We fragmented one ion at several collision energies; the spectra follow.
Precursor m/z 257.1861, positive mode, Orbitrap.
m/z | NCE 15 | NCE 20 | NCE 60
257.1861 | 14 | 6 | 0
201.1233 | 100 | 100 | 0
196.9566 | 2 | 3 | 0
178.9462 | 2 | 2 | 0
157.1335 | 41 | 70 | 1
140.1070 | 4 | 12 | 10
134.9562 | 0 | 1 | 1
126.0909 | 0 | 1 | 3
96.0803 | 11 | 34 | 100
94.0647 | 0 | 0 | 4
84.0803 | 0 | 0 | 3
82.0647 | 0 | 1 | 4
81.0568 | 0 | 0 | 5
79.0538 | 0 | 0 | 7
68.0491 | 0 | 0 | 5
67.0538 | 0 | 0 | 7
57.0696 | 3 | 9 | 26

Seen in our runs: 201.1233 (C9H17N2O3+) tops the low-energy scan, 96.0803 (C6H10N+) tops the high-energy scan.
What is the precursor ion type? [M+H]+. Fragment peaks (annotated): 201.1233 C9H17N2O3+, 157.1335 C8H17N2O+, 140.1070 C8H14NO+, 96.0803 C6H10N+, 57.0696 C4H9+. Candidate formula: C13H24N2O3. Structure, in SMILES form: CC(C)(C)OC(=O)N1CCC2(CC1)CNCCO2.
